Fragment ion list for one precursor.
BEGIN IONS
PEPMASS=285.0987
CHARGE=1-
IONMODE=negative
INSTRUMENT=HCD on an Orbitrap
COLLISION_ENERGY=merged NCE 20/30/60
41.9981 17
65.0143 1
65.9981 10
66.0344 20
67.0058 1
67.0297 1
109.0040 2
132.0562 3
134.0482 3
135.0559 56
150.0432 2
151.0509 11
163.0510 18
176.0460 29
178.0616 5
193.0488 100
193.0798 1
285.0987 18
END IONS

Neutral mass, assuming [M-H]-: 285.0987 + 1.0073 = 286.1060 Da.
There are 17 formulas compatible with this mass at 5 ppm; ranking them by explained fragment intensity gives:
C14H14N4O3 -2.1 ppm, 100%
C7H20ClN6O2P -4.9 ppm, 69%
C8H15N8O2P +1.5 ppm, 64%
C9H15ClN8O +0.8 ppm, 47%
Best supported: C14H14N4O3, mass error -2.1 ppm, RDBE 10.
Explained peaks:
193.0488 C8H7N3O3-, loss of C6H6N
176.0460 C8H6N3O2-, loss of C6H7NO
163.0510 C8H7N2O2-, loss of C6H6N2O
135.0559 C7H7N2O-, loss of C7H6N2O2
41.9981 CNO-, loss of C13H13N3O2; cyanate
Correct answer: O=C(NOCc1cccnc1)c1cc(=O)[nH]c(C2CC2)n1 with formula C14H14N4O3
